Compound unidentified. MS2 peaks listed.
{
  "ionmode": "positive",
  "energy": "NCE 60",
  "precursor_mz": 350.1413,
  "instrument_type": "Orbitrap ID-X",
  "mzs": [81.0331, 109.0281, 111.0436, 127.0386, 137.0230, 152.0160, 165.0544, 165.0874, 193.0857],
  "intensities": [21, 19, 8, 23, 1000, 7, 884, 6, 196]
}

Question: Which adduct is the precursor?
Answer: [M+H]+
Question: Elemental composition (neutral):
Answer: C18H23NO4S
Question: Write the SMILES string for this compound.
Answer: CCOc1ccc(C(=O)NCC(OC)c2ccsc2)cc1OCC
